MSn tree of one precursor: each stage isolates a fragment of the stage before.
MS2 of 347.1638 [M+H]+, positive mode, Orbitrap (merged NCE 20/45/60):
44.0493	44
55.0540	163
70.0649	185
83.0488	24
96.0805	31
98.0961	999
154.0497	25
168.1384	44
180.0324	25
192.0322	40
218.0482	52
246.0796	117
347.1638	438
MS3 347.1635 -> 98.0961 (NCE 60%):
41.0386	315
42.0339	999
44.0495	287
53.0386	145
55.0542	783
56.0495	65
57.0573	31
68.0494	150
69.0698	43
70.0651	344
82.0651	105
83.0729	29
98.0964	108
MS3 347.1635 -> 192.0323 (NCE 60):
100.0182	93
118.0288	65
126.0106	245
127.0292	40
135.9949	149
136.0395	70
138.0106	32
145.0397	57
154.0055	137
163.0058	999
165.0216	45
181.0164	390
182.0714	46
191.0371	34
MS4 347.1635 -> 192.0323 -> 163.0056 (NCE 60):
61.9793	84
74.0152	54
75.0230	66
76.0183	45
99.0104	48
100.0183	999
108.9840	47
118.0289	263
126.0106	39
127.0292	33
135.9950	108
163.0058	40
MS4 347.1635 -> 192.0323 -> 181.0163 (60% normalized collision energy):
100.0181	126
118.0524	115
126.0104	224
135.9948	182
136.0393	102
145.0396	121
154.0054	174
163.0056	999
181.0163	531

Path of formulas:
C18H24ClN4O+ -(C12H12ClN3O)-> C6H12N+
C18H24ClN4O+ -(C9H17NO)-> C9H7ClN3+ -(CH3N)-> C8H4ClN2+
Formula	C18H23ClN4O
Name	6-chloro-N-{1-[(oxolan-3-yl)methyl]piperidin-4-yl}-1,8-naphthyridin-2-amine
Smiles	Clc1cnc2nc(NC3CCN(CC4CCOC4)CC3)ccc2c1
